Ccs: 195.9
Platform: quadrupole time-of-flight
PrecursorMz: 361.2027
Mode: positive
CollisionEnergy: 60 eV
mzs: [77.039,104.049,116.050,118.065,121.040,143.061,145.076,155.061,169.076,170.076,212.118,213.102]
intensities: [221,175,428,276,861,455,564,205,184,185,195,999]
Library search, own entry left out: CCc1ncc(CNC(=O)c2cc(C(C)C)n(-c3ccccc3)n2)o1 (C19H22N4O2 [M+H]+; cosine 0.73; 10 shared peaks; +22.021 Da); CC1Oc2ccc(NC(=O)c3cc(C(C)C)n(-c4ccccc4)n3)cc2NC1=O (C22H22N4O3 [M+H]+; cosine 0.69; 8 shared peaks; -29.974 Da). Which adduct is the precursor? [M+H]+. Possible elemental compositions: C22H24N4O (+1.1 ppm), C14H25F5N4O (+1.6 ppm), C16H31F3O3S (+2.3 ppm), C18H32O5S (-4.5 ppm), C17H24F4N4 (+4.8 ppm); 51 CHNOPSFCl formulas within 10 ppm. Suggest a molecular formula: C22H24N4O. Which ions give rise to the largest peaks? 213.102 C13H13N2O+; 145.076 C9H9N2+; 143.061 C9H7N2+; 121.040 C6H5N2O+; 116.050 C8H6N+. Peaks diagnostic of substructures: 77.039 = phenyl. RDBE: 13. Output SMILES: CC(C)c1cc(C(=O)N(CC2CC2)c2cccnc2)nn1-c1ccccc1.
